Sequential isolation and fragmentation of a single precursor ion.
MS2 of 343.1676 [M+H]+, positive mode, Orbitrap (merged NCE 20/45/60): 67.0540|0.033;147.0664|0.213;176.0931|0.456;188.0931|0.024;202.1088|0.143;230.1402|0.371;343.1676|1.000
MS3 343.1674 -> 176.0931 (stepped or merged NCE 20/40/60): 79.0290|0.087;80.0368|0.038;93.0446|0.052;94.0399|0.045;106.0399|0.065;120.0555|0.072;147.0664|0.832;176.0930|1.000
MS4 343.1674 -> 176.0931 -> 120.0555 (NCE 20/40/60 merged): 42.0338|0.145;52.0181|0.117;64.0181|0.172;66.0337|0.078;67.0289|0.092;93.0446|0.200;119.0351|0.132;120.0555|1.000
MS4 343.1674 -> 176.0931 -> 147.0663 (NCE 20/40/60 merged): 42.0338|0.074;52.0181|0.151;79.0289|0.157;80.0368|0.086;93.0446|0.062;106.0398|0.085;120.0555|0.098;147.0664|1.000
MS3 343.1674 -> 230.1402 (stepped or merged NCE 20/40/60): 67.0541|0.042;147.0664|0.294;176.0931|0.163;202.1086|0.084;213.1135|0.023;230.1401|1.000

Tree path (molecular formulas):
C17H20FN6O+ -(C9H10FNO)-> C8H10N5+ -(C2H4N2)-> C6H6N3+
C17H20FN6O+ -(C9H10FNO)-> C8H10N5+ -(CH3N)-> C7H7N4+
C17H20FN6O+ -(C5H4FNO)-> C12H16N5+
Formula: C17H19FN6O
Smiles: Cc1nc(N2CCC(COc3ccc(F)cn3)C2)c2cnn(C)c2n1
